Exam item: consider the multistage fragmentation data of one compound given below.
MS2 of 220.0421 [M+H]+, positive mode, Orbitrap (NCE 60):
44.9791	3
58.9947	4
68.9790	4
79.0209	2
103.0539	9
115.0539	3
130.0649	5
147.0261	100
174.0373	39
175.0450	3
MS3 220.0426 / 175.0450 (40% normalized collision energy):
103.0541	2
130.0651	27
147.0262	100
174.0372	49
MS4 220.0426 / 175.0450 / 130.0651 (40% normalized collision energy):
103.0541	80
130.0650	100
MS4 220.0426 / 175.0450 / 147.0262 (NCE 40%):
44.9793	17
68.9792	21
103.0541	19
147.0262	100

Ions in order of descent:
C11H10NO2S+, minus CHO2 gives C10H9NS+, minus CHS gives C9H8N+
C11H10NO2S+, minus CHO2 gives C10H9NS+, minus CH2N gives C9H7S+
- Give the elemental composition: C11H9NO2S
- Candidate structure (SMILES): c1cccc(-c2ncsc2CC(=O)O)c1
